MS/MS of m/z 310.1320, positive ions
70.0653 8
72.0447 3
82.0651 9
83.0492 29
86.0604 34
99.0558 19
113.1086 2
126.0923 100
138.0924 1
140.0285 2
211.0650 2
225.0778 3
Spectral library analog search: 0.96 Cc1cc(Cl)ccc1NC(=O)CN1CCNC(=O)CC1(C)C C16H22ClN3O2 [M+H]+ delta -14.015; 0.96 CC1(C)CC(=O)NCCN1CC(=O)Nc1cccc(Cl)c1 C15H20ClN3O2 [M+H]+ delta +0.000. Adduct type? [M+H]+. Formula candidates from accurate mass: C15H20ClN3O2 (+1.0 ppm), C14H25Cl2NO2 (-4.9 ppm), C13H19ClF3N3 (+8.9 ppm); 34 CHNOPSFCl formulas within 10 ppm. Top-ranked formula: C15H20ClN3O2. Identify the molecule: N-(4-chlorophenyl)-2-(7,7-dimethyl-5-oxo-1,4-diazepan-1-yl)acetamide. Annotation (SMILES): CC1(C)CC(=O)NCCN1CC(=O)Nc1ccc(Cl)cc1. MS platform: Bruker timsTOF Pro 2. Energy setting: 40 eV. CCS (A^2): 175.7.
